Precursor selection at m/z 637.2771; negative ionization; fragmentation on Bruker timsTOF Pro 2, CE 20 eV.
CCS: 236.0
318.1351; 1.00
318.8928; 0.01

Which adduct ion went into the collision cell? [2M-H]-
What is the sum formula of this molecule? C17H21NO5
